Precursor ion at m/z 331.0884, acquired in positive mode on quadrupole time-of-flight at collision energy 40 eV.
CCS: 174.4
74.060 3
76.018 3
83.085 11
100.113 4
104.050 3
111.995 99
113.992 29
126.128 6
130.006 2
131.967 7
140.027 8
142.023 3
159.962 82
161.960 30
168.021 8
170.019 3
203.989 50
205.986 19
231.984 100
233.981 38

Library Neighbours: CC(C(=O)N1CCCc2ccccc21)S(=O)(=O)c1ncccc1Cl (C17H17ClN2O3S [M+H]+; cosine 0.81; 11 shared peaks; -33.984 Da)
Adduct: [M+H]+
Candidate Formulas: C14H19ClN2O3S (+1.9 ppm), C10H17F6O3P (-2.5 ppm), C12H24ClO4PS (-3.1 ppm), C9H20Cl2N6OS (+4.5 ppm); 85 CHNOPSFCl formulas within 10 ppm
Formula: C14H19ClN2O3S
Precursor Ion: C14H20ClN2O3S+
Groups: amide, sulfone, pyridine, aryl chloride
Smiles: C1CCCC(NC(=O)C(C)S(=O)(=O)c2ncccc2Cl)C1
